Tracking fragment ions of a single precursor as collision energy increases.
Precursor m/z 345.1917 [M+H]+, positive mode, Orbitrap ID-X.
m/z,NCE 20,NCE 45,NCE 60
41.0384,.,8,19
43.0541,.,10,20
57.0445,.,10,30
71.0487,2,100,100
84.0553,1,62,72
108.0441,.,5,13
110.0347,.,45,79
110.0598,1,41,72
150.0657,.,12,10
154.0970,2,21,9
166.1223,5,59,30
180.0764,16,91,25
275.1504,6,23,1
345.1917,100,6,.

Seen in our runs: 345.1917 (C18H25N4O3+) tops the low-energy scan, 71.0487 (C4H7O+) tops the high-energy scan.
FRAGMENTS: 275.1504 C14H19N4O2+, 180.0764 C8H10N3O2+, 166.1223 C10H16NO+, 154.0970 C7H12N3O+, 150.0657 C7H8N3O+, 110.0598 C6H8NO+, 110.0347 C4H4N3O+, 108.0441 C6H6NO+
FORMULA: C18H24N4O3
SMILES: CCCCOc1ccc(NC(=O)Nc2cnn(C3CCOC3)c2)cc1
